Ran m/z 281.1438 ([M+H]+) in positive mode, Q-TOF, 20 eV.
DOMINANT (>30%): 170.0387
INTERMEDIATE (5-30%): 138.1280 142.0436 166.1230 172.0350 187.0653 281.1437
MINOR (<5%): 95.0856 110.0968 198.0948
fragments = 187.0653 C6H11N4OS+; 170.0387 C6H8N3OS+; 142.0436 C5H8N3S+
formula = C13H20N4OS
rdbe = 6
smiles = CC(Sc1nncn1C)C(=O)NCC1(C2CC2)CC1
name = N-({[1,1'-bi(cyclopropane)]-1-yl}methyl)-2-[(4-methyl-4H-1,2,4-triazol-3-yl)sulfanyl]propanamide
